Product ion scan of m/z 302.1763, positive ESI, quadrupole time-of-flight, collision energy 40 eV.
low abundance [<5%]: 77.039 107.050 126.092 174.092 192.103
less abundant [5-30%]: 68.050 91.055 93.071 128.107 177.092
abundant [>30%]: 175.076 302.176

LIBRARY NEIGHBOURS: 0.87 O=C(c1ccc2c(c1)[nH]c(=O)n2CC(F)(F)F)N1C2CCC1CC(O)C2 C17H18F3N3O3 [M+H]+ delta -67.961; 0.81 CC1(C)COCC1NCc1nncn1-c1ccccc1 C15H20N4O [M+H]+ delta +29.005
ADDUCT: [M+H]+
NEUTRAL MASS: 301.1678
CANDIDATE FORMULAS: C15H24FNO4 (+0.3 ppm), C10H25ClFN5O2 (+3.1 ppm), C18H23NO3 (+4.1 ppm), C8H21F2N7O3 (+5.4 ppm); 17 CHNOPSFCl formulas within 10 ppm
FORMULA: C18H23NO3
FRAGMENTS: 177.092 C11H13O2+; 175.076 C11H11O2+; 128.107 C7H14NO+; 93.071 C7H9+; 91.055 C7H7+
RDBE: 8
SMILES: O=C(c1cc2c(cc1O)CCCC2)N1C2CCC1CC(O)C2
